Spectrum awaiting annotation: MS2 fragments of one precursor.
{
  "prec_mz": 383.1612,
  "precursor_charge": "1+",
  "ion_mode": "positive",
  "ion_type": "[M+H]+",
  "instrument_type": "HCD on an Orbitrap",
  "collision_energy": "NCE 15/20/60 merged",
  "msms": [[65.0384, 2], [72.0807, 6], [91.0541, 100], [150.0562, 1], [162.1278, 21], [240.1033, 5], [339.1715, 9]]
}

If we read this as [M+H]+, the neutral should be 383.1612 - 1.0073 = 382.1539 Da.
Elemental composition C18H23FN2O6 (-0.2 ppm, RDBE 8), picked from 54 formulas within 5 ppm.
Observed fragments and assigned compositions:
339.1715 C17H24FN2O4+, loss of carbon dioxide (CO2)
162.1278 C11H16N+, loss of C7H8FNO6
91.0541 C7H7+, loss of C11H17FN2O6; benzyl/tropylium
72.0807 C4H10N+, loss of C14H14FNO6; valine immonium
Matched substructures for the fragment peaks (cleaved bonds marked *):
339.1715 *CC(NC(=O)C(NC(=O)OCc1ccccc1)C(C)C)C(=O)CF
91.0541 *Cc1ccccc1
72.0807 *NC(*)C(C)C
ID: CC(C)C(NC(=O)OCc1ccccc1)C(=O)NC(CC(=O)O)C(=O)CF  FORMULA: C18H23FN2O6
